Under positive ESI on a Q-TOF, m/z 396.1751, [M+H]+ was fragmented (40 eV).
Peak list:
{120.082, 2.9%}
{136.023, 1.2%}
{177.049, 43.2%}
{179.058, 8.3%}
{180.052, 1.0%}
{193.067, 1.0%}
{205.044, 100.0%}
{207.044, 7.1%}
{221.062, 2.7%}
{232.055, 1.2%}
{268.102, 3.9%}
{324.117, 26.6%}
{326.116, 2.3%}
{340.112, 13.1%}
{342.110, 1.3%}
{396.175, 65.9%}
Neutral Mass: 395.1667
Precursor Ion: C22H26N3O2S+
Fragments: 324.117 C18H18N3OS+, 205.044 C10H9N2OS+, 177.049 C9H9N2S+
Formula: C22H25N3O2S
Rdbe: 12
Groups: amide; benzene ring; morpholine; thiophene; pyrimidine
Smiles: Cc1nc(C)c2c(C)c(C(=O)N3CC(c4ccccc4)OCC3(C)C)sc2n1
